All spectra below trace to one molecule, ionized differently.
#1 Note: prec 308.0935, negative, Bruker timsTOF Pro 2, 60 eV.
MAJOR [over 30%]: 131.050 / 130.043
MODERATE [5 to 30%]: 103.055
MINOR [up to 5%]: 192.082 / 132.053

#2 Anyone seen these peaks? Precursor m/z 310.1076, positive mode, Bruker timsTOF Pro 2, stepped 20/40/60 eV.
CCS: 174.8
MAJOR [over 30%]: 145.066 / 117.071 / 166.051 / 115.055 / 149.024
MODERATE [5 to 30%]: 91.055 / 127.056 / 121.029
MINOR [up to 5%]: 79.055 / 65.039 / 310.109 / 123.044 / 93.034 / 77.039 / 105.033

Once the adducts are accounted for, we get 309.1008 from 308.0935 as [M-H]-, 309.1003 from 310.1076 as [M+H]+.
What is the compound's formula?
C18H15NO4
Give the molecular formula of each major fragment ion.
from the [M-H]- precursor, 131.050 C9H7O-, 130.043 C9H6O-, 103.055 C8H7-
Canonical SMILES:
O=C(O)c1ccc(C(=O)NCCc2cc3ccccc3o2)cc1
Exam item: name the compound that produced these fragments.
4-{[2-(1-benzofuran-2-yl)ethyl]carbamoyl}benzoic acid
